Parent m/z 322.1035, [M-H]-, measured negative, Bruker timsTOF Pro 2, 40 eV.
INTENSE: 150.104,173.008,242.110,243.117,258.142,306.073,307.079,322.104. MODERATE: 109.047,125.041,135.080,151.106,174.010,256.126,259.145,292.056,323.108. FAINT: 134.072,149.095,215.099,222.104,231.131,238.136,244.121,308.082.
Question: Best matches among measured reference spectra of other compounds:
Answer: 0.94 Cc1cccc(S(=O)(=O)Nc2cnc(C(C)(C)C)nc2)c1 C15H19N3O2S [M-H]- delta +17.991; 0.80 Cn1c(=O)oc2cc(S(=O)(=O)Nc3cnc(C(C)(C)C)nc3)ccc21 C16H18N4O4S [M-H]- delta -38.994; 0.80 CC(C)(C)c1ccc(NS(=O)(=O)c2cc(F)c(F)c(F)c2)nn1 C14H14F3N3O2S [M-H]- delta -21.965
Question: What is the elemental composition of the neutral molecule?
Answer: C15H18FN3O2S
Question: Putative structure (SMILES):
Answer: Cc1cc(F)cc(S(=O)(=O)Nc2cnc(C(C)(C)C)nc2)c1
Question: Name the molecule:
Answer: N-(2-tert-butylpyrimidin-5-yl)-3-fluoro-5-methylbenzene-1-sulfonamide
